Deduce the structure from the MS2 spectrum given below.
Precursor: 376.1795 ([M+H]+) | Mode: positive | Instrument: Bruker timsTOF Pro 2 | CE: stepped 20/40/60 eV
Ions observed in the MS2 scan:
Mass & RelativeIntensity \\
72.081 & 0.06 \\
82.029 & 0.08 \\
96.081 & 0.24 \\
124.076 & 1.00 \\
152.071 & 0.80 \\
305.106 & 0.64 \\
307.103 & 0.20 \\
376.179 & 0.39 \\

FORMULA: C20H26ClN3O2
SMILES: Cc1nc(C(C)C)oc1C(=O)NCC(c1ccccc1Cl)N1CCCC1
NAME: N-[2-(2-chlorophenyl)-2-(pyrrolidin-1-yl)ethyl]-4-methyl-2-(propan-2-yl)-1,3-oxazole-5-carboxamide
